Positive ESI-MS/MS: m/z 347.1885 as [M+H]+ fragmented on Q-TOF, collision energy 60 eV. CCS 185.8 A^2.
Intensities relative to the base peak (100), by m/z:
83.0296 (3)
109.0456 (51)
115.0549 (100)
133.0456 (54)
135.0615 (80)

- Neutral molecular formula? C18H23FN4O2
- Structure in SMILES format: CCn1c(C2CC(OC)CN2CC=Cc2ccc(F)cc2)n[nH]c1=O
